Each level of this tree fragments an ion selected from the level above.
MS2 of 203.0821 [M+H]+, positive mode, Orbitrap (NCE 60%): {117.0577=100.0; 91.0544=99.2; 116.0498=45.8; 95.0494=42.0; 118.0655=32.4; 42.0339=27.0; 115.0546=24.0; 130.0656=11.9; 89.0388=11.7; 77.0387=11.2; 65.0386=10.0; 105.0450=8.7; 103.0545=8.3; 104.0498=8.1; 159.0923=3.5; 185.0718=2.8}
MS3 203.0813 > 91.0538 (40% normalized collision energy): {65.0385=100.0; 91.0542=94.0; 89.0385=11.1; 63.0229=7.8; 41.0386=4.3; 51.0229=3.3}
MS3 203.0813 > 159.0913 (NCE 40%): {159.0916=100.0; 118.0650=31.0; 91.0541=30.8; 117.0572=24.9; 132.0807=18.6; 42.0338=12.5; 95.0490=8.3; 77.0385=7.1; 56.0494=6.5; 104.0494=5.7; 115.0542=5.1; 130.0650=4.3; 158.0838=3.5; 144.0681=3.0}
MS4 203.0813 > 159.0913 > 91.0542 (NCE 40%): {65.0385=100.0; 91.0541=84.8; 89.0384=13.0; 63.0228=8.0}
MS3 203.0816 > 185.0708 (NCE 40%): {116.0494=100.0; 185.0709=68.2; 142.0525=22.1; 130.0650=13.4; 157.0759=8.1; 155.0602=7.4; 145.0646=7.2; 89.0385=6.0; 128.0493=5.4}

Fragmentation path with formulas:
C11H11N2O2+ -(CO2)-> C10H11N2+
C11H11N2O2+ -(H2O)-> C11H9N2O+
Write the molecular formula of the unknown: C11H10N2O2
Proposed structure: Cn1ncc(C(=O)O)c1-c1ccccc1
What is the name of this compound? 1-Methyl-5-phenyl-1H-pyrazole-4-carboxylic acid
